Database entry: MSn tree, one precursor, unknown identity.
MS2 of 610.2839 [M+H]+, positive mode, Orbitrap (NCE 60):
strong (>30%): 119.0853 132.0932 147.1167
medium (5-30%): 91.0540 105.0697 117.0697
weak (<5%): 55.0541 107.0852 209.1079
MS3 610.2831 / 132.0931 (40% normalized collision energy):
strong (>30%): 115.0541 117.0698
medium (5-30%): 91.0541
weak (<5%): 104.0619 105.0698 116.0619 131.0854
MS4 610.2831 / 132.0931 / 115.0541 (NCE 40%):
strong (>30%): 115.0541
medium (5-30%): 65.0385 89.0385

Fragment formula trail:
C35H40N5O3S+, minus C25H28N5O3S gives C10H12+, minus CH5 gives C9H7+
- Molecular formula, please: C35H39N5O3S
- Enter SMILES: CCn1c(CCCc2ccc(-c3ccc(NS(=O)(=O)c4ccccc4)cn3)cc2)nn(Cc2ccc(C(C)(C)C)cc2)c1=O
